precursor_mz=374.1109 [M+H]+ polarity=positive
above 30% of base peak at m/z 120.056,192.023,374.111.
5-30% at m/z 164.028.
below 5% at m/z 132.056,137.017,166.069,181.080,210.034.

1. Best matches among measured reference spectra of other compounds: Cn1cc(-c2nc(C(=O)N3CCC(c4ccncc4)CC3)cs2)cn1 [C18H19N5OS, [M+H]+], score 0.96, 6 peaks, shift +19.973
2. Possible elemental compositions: C18H25Cl2NOS (+0.6 ppm), C17H19N5OS2 (+1.4 ppm), C13H17ClFN7O3 (-7.8 ppm), C16H18ClF2N3O3 (+8.4 ppm); 114 CHNOPSFCl formulas within 10 ppm
3. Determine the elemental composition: C17H19N5OS2
4. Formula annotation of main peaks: 192.023 C8H6N3OS+; 164.028 C7H6N3S+
5. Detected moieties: amide; piperidine; pyrazole; thiazole
6. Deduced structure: Cc1cnc(C2CCN(C(=O)c3csc(-c4cnn(C)c4)n3)CC2)s1
7. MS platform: Bruker timsTOF Pro 2
8. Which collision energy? 20/40/60 eV combined
9. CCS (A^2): 184.6
